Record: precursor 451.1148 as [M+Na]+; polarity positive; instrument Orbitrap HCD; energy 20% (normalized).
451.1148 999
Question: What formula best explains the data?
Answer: C21H21ClN4O4
